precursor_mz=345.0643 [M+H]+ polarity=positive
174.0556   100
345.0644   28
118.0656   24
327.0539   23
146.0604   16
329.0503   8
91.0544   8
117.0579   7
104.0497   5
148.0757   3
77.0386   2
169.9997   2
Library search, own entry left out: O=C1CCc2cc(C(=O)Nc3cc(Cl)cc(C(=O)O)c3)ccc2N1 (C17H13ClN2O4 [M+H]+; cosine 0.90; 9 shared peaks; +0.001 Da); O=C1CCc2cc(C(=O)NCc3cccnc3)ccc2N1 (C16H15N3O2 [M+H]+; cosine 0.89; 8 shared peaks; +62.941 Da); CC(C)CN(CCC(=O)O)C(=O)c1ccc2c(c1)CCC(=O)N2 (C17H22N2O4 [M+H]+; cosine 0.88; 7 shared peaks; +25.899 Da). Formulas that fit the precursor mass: C12H10F2N4O6 (+0.5 ppm), C17H13ClN2O4 (+1.9 ppm), C12H22Cl2N2OS2 (+5.7 ppm), C10H16O13 (-6.0 ppm), C12H19ClF2N2OS2 (-7.3 ppm); 121 CHNOPSFCl formulas within 10 ppm. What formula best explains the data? C17H13ClN2O4. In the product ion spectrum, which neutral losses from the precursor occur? H2O (water) to 327.0539. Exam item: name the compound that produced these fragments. 2-chloro-5-(2-oxo-1,2,3,4-tetrahydroquinoline-6-amido)benzoic acid. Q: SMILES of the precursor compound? O=C(O)c1cc(NC(=O)c2ccc3c(c2)CCC(=O)N3)ccc1Cl. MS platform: Bruker timsTOF Pro 2. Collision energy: 20/40/60 eV combined. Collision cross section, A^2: 187.4.
